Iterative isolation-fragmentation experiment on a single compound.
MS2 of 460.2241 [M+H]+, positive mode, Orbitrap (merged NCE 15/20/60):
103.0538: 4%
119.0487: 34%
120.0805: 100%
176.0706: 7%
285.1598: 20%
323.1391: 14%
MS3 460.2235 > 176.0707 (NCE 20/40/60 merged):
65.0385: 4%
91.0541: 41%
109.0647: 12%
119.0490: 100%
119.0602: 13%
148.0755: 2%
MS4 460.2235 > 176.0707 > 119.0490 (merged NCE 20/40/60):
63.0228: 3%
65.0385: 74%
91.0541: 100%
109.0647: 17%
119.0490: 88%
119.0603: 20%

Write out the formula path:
C27H30N3O4+ -(C17H20N2O2)-> C10H10NO2+ -(C2H3NO)-> C8H7O+
Question: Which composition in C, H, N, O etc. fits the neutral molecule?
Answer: C27H29N3O4
Question: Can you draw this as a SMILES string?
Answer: CCOc1ccc(NC(=O)C(Cc2ccccc2)NC(=O)CNC(=O)c2ccc(C)cc2)cc1
